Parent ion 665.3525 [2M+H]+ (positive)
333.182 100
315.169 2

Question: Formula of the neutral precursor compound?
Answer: C18H24N2O4
Question: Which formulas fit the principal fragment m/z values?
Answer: 333.182 C18H25N2O4+
Question: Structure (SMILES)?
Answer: CNC(=O)c1ccc(NC(=O)CC2(C(=O)O)CCCCCC2)cc1
Question: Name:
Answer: 1-({[4-(methylcarbamoyl)phenyl]carbamoyl}methyl)cycloheptane-1-carboxylic acid
Question: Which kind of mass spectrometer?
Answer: Bruker timsTOF Pro 2
Question: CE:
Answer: 20 eV
Question: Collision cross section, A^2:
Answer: 252.2
